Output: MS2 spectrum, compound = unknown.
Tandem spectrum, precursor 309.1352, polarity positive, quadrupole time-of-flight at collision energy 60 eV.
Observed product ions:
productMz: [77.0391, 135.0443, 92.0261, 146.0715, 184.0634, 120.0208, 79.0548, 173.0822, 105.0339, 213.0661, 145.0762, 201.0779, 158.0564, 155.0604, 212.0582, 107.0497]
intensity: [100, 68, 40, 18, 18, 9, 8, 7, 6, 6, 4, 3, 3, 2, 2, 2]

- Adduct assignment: [M+H]+
- Fragment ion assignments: 184.0634 C11H8N2O+; 146.0715 C8H8N3+; 135.0443 C8H7O2+; 79.0548 C6H7+; 77.0391 C6H5+
- m/z 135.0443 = C8H7O2+
- Which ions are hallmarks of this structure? 135.0443 = methylenedioxybenzyl or methoxybenzoyl; 105.0339 = benzoyl; 77.0391 = phenyl
- Which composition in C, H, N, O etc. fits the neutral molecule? C17H16N4O2
- Resolved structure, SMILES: COc1ccccc1C(=O)Nc1cnccc1-n1cc(C)cn1
